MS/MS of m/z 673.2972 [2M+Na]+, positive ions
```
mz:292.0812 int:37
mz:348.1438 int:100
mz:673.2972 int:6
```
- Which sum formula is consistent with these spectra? C17H19N5O2
- What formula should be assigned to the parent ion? C34H38N10NaO4+
- What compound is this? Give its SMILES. COc1cc(C(=O)Nc2nc3ccccc3n2C(C)(C)C)ncn1
- Instrument: Bruker timsTOF Pro 2
- Energy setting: 20/40/60 eV combined
- CCS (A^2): 276.9
